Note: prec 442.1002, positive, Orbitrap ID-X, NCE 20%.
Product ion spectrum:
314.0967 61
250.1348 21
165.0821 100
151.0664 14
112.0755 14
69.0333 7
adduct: [M+H]+
neutral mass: 441.0925
precursor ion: C19H22ClFN3O4S+
fragments: 314.0967 C13H17FN3O3S+; 250.1348 C13H17FN3O+; 165.0821 C9H10FN2+; 151.0664 C8H8FN2+; 112.0755 C6H10NO+; 69.0333 C4H5O+
formula: C19H21ClFN3O4S
rdbe: 10
groups: amide; aniline nitrogen; sulfonamide; benzene ring; aryl fluoride; aryl chloride
smiles: CN1c2ccc(F)cc2N(CCNC(=O)C(C)(C)Oc2ccc(Cl)cc2)S1(=O)=O
